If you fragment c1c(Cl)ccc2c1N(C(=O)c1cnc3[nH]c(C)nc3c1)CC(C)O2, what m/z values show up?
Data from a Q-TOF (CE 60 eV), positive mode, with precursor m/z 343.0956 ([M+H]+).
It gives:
Big peaks (over 30%): 133.064 [C9H9O+]
Mid-size peaks (5 to 30%): 273.054 [C13H10ClN4O+] 237.078 [C13H9N4O+] 210.089 209.083 160.054 159.067 [C8H7N4+] 132.056 [C7H6N3+] 93.045 92.038
Small peaks (up to 5%): 285.054 [C14H10ClN4O+] 162.066 [C8H8N3O+] 106.052 105.045 91.029
CCS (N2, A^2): 180.2
